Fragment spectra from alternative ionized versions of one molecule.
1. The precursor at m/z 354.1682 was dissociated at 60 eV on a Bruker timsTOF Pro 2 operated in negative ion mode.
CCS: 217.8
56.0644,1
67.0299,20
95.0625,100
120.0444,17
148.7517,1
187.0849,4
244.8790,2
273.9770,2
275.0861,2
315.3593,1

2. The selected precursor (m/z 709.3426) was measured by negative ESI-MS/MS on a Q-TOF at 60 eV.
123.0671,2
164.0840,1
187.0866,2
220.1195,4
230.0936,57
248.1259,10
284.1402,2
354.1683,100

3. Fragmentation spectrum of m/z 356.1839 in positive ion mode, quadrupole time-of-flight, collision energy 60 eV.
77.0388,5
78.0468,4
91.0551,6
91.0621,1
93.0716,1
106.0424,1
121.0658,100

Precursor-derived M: 355.1755 from 354.1682 as [M-H]-; 355.1749 from 709.3426 as [2M-H]-; 355.1766 from 356.1839 as [M+H]+.
- Neutral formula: C17H21N7O2
- What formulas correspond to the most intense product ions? from the [2M-H]- precursor, 354.1683 C17H20N7O2-; 248.1259 C10H14N7O-; 230.0936 C12H12N3O2-
- Structure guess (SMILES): CCCC(NC(=O)c1cnn(Cc2ccc(OC)cc2)c1)c1nnn[nH]1
- Name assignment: 1-[(4-methoxyphenyl)methyl]-N-[1-(1H-1,2,3,4-tetrazol-5-yl)butyl]-1H-pyrazole-4-carboxamide
